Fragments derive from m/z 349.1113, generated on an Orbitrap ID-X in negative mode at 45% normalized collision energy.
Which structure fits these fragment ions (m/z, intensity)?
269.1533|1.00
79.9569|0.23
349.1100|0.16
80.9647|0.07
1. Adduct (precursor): [M-H]-
2. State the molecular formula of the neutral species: C18H22O5S
3. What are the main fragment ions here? 80.9647 HO3S-, 79.9569 O3S-
4. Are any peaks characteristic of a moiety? 79.9569 = SO3 radical anion
5. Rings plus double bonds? 8
6. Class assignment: Lipids and lipid-like molecules > Steroids and steroid derivatives > Sulfated steroids
7. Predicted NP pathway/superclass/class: Terpenoids > Steroids
8. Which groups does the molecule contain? ketone, sulfate ester, benzene ring, steroid-type tetracycle
9. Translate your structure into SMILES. CC12CCC3c4ccc(OS(=O)(=O)O)cc4CCC3C1CCC2=O
10. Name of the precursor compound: Estrone sulfate
